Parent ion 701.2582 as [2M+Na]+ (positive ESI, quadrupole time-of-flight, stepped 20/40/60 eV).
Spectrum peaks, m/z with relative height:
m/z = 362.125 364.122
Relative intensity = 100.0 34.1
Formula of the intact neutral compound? C16H22ClN3O3.
